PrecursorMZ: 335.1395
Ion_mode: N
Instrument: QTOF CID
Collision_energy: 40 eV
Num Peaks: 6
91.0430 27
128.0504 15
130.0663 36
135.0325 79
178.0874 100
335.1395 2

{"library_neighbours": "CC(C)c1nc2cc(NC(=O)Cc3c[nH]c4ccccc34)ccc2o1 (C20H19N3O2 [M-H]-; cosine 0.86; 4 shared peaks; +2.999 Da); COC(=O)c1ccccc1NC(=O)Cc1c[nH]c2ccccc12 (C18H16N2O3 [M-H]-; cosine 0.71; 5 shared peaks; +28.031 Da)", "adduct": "[M-H]-", "candidate_formulas": "C8H20F4N8S (0.0 ppm), C17H24ClF3O (0.0 ppm), C14H21N6O2P (+1.2 ppm), C20H20N2O3 (-1.8 ppm), C14H22F2N2O5 (-8.6 ppm); 52 CHNOPSFCl formulas within 10 ppm", "formula": "C20H20N2O3", "precursor_ion": "C20H19N2O3-", "fragments": "178.0874 C10H12NO2-, 135.0325 C7H5NO2-, 130.0663 C9H8N-, 128.0504 C9H6N-, 91.0430 C6H5N-", "rdbe": "12", "name": "propyl 4-[2-(1H-indol-3-yl)acetamido]benzoate", "smiles": "CCCOC(=O)c1ccc(NC(=O)Cc2c[nH]c3ccccc23)cc1"}
